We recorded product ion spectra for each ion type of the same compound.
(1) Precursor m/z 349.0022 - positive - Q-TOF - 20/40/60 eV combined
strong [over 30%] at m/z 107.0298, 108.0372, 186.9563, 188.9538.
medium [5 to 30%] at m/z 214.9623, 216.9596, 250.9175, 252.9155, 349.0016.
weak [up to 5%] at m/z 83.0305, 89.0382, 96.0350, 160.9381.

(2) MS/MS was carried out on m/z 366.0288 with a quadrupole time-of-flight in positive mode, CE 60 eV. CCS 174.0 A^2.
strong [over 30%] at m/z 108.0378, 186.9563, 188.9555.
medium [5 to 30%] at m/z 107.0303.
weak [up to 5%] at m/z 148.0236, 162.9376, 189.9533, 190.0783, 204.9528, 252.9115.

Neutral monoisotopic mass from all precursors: 347.9949 from 349.0022 as [M+H]+; 347.9950 from 366.0288 as [M+NH4]+.
1. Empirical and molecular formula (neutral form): C12H14BrFN2O2S
2. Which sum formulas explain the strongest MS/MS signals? from the [M+H]+ precursor, 250.9175 C7H5BrFO2S+; 186.9563 C7H5BrF+; 108.0372 C7H5F+; 107.0298 C7H4F+
3. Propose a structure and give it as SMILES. Cc1cc(F)c(Br)cc1S(=O)(=O)N(C)C(C)CC#N
4. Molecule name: 5-bromo-N-(1-cyanopropan-2-yl)-4-fluoro-N,2-dimethylbenzene-1-sulfonamide
